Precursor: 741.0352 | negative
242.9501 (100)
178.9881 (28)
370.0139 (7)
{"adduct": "[2M-H]-", "formula": "C13H13ClF3NO4S", "precursor_ion": "C26H25Cl2F6N2O8S2-", "name": "1-[3-chloro-5-(trifluoromethyl)benzenesulfonyl]piperidine-2-carboxylic acid", "smiles": "c1c(Cl)cc(C(F)(F)F)cc1S(=O)(=O)N1CCCCC1C(=O)O", "instrument": "Bruker timsTOF Pro 2", "collision_energy": "60 eV", "ccs": "237.2"}
